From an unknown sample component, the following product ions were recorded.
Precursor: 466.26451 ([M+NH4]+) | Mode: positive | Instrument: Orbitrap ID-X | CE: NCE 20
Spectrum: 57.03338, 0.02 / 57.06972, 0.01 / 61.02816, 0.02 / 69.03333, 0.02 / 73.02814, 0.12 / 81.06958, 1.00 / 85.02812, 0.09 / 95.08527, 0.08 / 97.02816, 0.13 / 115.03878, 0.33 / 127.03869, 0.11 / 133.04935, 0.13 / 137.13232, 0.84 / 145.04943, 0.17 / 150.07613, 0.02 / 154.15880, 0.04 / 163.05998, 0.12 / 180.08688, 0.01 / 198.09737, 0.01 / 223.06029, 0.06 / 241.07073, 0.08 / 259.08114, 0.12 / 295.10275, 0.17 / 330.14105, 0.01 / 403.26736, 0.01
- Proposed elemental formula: C21H36O10
- State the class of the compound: Fatty acyl glycosides
- Compound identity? (R)-Linalyl beta-vicianoside
- Give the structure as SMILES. C=CC(C)(CCC=C(C)C)OC1OC(COC2OCC(O)C(O)C2O)C(O)C(O)C1O
